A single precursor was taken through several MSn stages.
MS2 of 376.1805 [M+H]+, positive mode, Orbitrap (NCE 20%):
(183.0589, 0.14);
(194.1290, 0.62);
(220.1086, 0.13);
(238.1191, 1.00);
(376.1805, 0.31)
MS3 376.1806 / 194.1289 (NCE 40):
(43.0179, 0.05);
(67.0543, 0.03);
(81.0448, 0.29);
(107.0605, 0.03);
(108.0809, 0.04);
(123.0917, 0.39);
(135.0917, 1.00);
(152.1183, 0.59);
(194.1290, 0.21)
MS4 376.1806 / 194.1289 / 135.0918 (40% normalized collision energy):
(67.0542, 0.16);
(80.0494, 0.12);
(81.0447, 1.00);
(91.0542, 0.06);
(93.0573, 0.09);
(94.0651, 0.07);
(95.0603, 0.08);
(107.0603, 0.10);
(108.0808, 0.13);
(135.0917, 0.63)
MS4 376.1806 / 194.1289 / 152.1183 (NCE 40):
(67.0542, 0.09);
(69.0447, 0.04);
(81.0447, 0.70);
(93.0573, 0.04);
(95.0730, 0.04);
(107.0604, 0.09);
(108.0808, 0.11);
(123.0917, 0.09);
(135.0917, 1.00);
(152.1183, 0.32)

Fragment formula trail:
C18H26N5O2S+, minus C8H10N2OS gives C10H16N3O+, minus C2H5NO gives C8H11N2+
C18H26N5O2S+, minus C8H10N2OS gives C10H16N3O+, minus C2H2O gives C8H14N3+
Give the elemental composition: C18H25N5O2S
Resolved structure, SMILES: N(C(=O)c1cnn2c1CC(CNC(C)=O)CC2)c1ncc(C(C)(C)C)s1
